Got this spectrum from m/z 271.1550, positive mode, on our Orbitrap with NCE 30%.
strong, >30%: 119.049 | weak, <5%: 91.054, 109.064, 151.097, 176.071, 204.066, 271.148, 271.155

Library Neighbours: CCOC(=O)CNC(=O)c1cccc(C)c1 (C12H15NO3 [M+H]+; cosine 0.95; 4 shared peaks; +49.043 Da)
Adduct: [M+H]+
Formula: C15H18N4O
Precursor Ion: C15H19N4O+
Fragments: 119.049 C8H7O+
Groups: amide, benzene ring, pyrrolidine
Smiles: Cc1nc(C2CCN(C(=O)c3ccccc3C)C2)n[nH]1
Name: 5-methyl-3-[1-(2-methylbenzoyl)pyrrolidin-3-yl]-1H-1,2,4-triazole
